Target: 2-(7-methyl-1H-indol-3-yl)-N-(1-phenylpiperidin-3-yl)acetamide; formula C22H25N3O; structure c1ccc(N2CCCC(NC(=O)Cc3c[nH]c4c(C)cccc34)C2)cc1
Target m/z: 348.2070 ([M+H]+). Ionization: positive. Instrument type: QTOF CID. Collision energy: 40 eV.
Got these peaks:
strong (>30%): 144.0812 [C10H10N+] 160.1126 [C11H14N+]
medium (5-30%): 104.0500 [C7H6N+] 132.0812 [C9H10N+] 158.0969 [C11H12N+]
weak (<5%): 106.0657 [C7H8N+] 118.0656 [C8H8N+] 130.0654 [C9H8N+] 172.0761 [C11H10NO+] 255.1498 [C16H19N2O+]
CCS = 192.3
